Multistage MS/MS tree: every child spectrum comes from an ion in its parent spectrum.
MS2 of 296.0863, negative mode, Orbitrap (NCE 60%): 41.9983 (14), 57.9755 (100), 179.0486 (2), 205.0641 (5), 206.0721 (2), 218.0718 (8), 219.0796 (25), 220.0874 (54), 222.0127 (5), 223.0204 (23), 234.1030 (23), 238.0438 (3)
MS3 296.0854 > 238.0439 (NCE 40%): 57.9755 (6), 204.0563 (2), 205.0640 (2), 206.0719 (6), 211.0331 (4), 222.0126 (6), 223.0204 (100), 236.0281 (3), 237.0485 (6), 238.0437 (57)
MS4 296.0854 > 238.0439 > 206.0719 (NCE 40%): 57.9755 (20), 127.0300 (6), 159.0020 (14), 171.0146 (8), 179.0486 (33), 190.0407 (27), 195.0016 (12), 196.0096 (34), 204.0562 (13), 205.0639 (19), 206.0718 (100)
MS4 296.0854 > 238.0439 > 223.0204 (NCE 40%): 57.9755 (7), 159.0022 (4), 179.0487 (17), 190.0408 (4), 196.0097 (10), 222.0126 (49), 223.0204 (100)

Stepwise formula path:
C16H14N3OS- -(C3H6O)-> C13H8N3S- -(S)-> C13H8N3-
C16H14N3OS- -(C3H6O)-> C13H8N3S- -(CH3)-> C12H5N3S-
Question: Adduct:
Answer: [M-H]-
Question: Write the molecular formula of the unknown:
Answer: C16H15N3OS
Question: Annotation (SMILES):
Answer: Cn1c(C#N)ccc1-c1ccc2c(c1)C(C)(C)OC(=S)N2
Question: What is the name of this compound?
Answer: Tanaproget
